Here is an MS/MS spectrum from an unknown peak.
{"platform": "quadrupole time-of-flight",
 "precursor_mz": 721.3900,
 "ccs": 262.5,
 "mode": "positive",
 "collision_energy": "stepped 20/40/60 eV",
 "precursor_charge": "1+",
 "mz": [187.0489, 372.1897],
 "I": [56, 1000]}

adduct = [2M+Na]+
formula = C18H27N3O4
rdbe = 7
groups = methoxy; urea; pyridine; morpholine
name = N-(3-methoxy-6-methylpyridin-2-yl)-3-[(oxan-4-yl)methyl]morpholine-4-carboxamide
smiles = COc1ccc(C)nc1NC(=O)N1CCOCC1CC1CCOCC1
